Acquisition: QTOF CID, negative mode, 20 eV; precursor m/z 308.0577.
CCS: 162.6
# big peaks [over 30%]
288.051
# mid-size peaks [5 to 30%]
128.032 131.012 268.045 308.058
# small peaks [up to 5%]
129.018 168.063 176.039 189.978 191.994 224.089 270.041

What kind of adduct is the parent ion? [M-H]-. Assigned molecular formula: C12H14F3NO3S. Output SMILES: O=S(=O)(NCC1CCCC1O)c1c(F)cc(F)cc1F.
